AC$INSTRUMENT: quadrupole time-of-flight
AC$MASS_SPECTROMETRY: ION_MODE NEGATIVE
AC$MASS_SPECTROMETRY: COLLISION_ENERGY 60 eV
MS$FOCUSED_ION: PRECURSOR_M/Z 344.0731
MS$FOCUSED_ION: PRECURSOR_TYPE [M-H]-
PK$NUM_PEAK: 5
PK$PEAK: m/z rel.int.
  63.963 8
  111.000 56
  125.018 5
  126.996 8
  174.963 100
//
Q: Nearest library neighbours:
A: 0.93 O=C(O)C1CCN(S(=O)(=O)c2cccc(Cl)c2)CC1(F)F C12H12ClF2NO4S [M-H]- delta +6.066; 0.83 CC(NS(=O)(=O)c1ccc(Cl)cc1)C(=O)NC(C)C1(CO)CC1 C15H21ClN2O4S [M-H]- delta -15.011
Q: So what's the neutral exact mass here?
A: 345.0802
Q: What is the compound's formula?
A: C15H20ClNO4S
Q: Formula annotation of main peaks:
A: 174.963 C6H4ClO2S-; 111.000 C6H4Cl-; 63.963 O2S-
Q: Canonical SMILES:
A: COC(=O)C1(NS(=O)(=O)c2cccc(Cl)c2)CCCCCC1
